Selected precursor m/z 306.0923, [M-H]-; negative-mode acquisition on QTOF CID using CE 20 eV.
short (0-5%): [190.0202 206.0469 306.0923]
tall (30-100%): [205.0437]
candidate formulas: C9H20F2NO6P (-0.2 ppm), C14H15ClFN5 (-1.4 ppm), C14H17N3O3S (+1.7 ppm), C12H22NO4PS (-3.7 ppm), C10H21F3NO2PS (+4.3 ppm); 45 CHNOPSFCl formulas within 10 ppm
formula: C14H17N3O3S
smiles: COc1ccc(-c2csc(NC(=O)NC(C)CO)n2)cc1
